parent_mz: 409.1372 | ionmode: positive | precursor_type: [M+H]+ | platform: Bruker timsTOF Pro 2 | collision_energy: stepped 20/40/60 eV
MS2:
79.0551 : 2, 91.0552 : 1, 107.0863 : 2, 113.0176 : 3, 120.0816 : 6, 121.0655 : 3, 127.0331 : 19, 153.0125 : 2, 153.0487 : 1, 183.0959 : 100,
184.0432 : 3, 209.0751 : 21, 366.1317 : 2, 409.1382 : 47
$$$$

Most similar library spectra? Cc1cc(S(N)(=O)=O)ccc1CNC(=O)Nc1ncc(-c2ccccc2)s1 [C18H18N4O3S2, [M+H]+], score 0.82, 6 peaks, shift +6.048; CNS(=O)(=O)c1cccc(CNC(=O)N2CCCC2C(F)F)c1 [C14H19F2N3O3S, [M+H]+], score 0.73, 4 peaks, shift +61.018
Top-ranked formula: C18H24N4O3S2
What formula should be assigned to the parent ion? C18H25N4O3S2+
Notes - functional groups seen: sulfonamide, urea, benzene ring, thiazole
Structure, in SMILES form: CCC1CCc2nc(NC(=O)NCc3ccc(S(N)(=O)=O)cc3C)sc2C1
